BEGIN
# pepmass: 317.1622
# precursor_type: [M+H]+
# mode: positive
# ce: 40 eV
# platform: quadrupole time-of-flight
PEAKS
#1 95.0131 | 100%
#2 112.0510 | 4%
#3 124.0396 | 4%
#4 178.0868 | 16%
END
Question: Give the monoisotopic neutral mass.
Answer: 316.1535
Question: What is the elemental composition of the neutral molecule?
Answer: C16H20N4O3
Question: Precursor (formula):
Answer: C16H21N4O3+
Question: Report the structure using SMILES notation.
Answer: O=C(c1ccoc1)N1CCC(Nc2cc(OCC)ncn2)CC1
Question: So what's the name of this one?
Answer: 6-ethoxy-N-[1-(furan-3-carbonyl)piperidin-4-yl]pyrimidin-4-amine
